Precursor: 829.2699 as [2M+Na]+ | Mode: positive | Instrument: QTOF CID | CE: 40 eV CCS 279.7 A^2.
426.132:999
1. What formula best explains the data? C24H21NO5
